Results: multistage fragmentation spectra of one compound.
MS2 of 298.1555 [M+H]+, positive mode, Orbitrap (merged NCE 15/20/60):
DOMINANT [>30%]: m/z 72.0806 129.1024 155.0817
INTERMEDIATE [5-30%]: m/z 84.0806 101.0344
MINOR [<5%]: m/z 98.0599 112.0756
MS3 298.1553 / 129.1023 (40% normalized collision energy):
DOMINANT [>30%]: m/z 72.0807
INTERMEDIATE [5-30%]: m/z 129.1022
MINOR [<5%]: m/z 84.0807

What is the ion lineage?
C17H20N3O2+, minus C11H7NO gives C6H13N2O+
1. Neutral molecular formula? C17H19N3O2
2. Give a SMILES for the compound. O=C(NCC(=O)N1CCCC1)Nc1ccc2ccccc2c1
